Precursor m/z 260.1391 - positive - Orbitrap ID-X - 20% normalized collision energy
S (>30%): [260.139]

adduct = [M+H]+
formula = C14H17N3O2
